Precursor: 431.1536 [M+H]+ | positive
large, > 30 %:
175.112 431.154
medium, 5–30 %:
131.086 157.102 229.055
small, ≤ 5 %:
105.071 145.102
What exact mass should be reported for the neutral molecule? 430.1459
Give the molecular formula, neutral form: C23H24ClFN2O3
Peak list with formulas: 229.055 C10H11ClFN2O+
Compound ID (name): N-[1-(4-chloro-3-fluorophenyl)-2-oxopyrrolidin-3-yl]-4-(2-methylphenyl)oxane-4-carboxamide
Report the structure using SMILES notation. Cc1ccccc1C1(C(=O)NC2CCN(c3ccc(Cl)c(F)c3)C2=O)CCOCC1
Which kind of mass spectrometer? Bruker timsTOF Pro 2
CE: 20 eV
CCS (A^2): 203.6
